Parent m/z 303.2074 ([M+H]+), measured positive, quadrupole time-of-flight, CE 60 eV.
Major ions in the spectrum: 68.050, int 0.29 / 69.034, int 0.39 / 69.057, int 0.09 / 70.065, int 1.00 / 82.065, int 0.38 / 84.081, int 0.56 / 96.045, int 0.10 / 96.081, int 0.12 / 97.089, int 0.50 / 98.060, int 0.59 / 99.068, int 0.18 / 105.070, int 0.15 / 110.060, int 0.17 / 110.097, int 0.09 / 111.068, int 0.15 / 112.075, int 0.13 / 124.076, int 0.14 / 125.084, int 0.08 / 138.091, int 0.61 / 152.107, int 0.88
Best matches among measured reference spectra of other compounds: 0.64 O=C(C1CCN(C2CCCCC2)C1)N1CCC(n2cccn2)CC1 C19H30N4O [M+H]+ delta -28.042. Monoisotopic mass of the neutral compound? 302.1994. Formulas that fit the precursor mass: C18H26N2O2 (+2.3 ppm), C8H24F2N8O2 (+3.6 ppm), C11H23FN8O (+7.4 ppm); 11 CHNOPSFCl formulas within 10 ppm. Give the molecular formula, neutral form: C18H26N2O2. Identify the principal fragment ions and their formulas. 152.107 C9H14NO+; 138.091 C8H12NO+; 98.060 C5H8NO+; 97.089 C6H11N+; 84.081 C5H10N+; 82.065 C5H8N+; 70.065 C4H8N+; 69.034 C4H5O+. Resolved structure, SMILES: Cc1ccc(OC2CCN(C(=O)C3CCNC3)CC2)cc1C.
